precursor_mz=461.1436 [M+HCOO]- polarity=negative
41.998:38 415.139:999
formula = C21H19F3N4O2
diagnostic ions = 41.998 = cyanate
smiles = O=C(NC1(c2nc(-c3ccncc3)no2)CCCCC1)c1ccc(C(F)(F)F)cc1
instrument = Orbitrap ID-X
collision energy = NCE 20
